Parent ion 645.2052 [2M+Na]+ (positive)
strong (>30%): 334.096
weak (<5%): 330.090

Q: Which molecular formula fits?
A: C17H14FN3O2
Q: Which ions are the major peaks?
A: 334.096 C17H14FN3NaO2+
Q: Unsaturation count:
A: 12
Q: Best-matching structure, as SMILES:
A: Cc1cccc(NC(=O)Cn2ncc(=O)c3ccccc32)c1F
Q: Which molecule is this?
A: N-(2-fluoro-3-methylphenyl)-2-(4-oxo-1,4-dihydrocinnolin-1-yl)acetamide
Q: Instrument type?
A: Bruker timsTOF Pro 2
Q: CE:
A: 40 eV
Q: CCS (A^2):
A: 248.4
